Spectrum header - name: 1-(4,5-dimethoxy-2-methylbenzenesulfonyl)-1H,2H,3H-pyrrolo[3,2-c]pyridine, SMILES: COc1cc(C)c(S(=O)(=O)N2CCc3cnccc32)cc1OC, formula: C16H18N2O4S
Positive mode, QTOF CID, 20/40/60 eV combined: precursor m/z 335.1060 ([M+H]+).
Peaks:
335.107 100 C16H19N2O4S+
119.061 62 C7H7N2+
93.058 37 C6H7N+
151.076 12 C9H11O2+
136.053 7 C8H8O2+
121.029 4
167.071 4
92.050 4 C6H6N+
